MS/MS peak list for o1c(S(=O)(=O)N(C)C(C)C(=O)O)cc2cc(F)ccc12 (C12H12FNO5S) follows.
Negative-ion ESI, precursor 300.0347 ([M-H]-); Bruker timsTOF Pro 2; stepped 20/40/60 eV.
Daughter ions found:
(115.0188, 10) (135.0248, 100) (149.0281, 23) (151.0201, 17) (164.0514, 3) (198.9872, 23) (228.0140, 45) (300.0360, 8)
CCS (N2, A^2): 164.3
